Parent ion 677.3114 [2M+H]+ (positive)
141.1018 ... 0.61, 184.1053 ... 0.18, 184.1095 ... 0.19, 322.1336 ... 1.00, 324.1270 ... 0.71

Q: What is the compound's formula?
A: C16H23ClN4O2
Q: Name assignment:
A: 3-[(carbamoylamino)methyl]-N-[1-(3-chlorophenyl)ethyl]piperidine-1-carboxamide
Q: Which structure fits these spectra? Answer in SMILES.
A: CC(NC(=O)N1CCCC(CNC(N)=O)C1)c1cccc(Cl)c1
Q: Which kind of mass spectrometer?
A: Bruker timsTOF Pro 2
Q: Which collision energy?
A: 60 eV
Q: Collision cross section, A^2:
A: 241.7
